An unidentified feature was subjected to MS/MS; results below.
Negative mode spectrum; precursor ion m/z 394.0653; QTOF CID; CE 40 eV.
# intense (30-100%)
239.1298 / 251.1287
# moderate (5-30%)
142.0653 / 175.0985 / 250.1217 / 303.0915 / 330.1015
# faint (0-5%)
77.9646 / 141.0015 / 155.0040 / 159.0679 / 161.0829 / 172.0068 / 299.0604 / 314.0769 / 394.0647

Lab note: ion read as [M-H]-, so M = 394.0653 + 1.0073 = 395.0726 Da.
Against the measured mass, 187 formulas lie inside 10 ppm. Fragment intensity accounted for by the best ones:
C16H23Cl2NO4S +0.2 ppm, 100%
C15H17N5O4S2 +1.0 ppm, 100%
C12H18FN5O5S2 -1.9 ppm, 100%
Rather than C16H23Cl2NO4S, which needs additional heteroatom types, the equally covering C15H17N5O4S2 is selected (+1.0 ppm, RDBE 10).
Formulas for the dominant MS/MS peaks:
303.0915 C14H15N4O2S-, loss of CHNO2S
299.0604 C14H11N4O2S-, loss of CH5NO2S
175.0985 C9H11N4-, loss of C6H5NO4S2
161.0829 C8H9N4-, loss of C7H7NO4S2
141.0015 C6H5O2S-, loss of C9H11N5O2S
77.9646 NO2S-, loss of C15H16N4O2S
Hence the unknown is CC(C)c1nnc2ccc(NS(=O)(=O)c3ccc(S(N)(=O)=O)cc3)cn12, corresponding to C15H17N5O4S2.
